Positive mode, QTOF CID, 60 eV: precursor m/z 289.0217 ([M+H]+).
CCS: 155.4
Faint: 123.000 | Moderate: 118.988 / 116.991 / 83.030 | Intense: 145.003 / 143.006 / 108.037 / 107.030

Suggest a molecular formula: C11H10ClFN2O2S. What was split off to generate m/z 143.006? C4H6N2O2S. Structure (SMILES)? CS(=O)(=O)c1nccn1Cc1ccc(F)cc1Cl.
